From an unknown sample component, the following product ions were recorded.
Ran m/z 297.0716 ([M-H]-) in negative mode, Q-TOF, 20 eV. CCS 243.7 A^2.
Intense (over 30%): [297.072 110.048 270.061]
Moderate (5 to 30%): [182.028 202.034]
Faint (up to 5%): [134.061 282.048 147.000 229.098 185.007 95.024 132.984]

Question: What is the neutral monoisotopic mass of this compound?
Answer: 298.0787
Question: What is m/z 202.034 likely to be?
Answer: C8H9FNO2S-
Question: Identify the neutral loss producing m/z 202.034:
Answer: C5H5NO
Question: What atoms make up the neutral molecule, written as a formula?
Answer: C13H15FN2O3S
Question: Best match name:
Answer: N-(3,4-dimethyl-1,2-oxazol-5-yl)-1-(2-fluoro-4-methylphenyl)methanesulfonamide
Question: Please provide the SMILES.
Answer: Cc1ccc(CS(=O)(=O)Nc2onc(C)c2C)c(F)c1
